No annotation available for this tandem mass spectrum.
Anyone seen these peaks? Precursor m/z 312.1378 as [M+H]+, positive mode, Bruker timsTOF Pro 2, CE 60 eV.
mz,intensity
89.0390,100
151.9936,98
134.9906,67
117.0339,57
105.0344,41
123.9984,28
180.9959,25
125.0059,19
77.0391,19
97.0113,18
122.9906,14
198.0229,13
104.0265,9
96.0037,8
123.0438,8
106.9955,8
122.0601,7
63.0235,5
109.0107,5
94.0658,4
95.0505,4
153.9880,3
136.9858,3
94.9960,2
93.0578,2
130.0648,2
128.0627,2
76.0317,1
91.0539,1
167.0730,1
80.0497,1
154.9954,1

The [M+H]+ assignment implies a neutral mass of 312.1378 - 1.0073 = 311.1305 Da.
We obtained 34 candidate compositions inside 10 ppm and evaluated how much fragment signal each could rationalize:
C14H21N3O3S +0.5 ppm, 99%
C11H19F2N3O5 +4.0 ppm, 56%
C12H18FN7S -7.5 ppm, 65%
C16H19F2NO3 -8.9 ppm, 78%
C10H17N9OS +9.1 ppm, 92%
Peak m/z 180.9959 is consistent with C8H5O3S+, a subformula of C14H21N3O3S but not of C10H17N9OS.
Most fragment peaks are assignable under C14H21N3O3S, so it is kept (+0.5 ppm, RDBE 6).
What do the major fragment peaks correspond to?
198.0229 C8H8NO3S+, loss of C6H14N2
180.9959 C8H5O3S+, loss of C6H17N3
134.9906 C7H3OS+, loss of C7H19N3O2
125.0059 C6H5OS+, loss of C8H17N3O2
122.9906 C6H3OS+, loss of C8H19N3O2
117.0339 C8H5O+, loss of C6H17N3O2S
105.0344 C7H5O+, loss of C7H17N3O2S; benzoyl
89.0390 C7H5+, loss of C7H17N3O3S
77.0391 C6H5+, loss of C8H17N3O3S; phenyl
Structural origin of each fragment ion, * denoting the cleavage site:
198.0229 *C(=O)c1ccc(C)c(S(N)(=O)=O)c1
180.9959 *C(=O)c1ccc(C)c(S(*)(=O)=O)c1
117.0339 *C(=O)c1ccc(C)c(*)c1
89.0390 *c1ccc(C)c(*)c1
The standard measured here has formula C14H21N3O3S and structure CNC1CCCN(C(=O)c2ccc(C)c(S(N)(=O)=O)c2)C1.
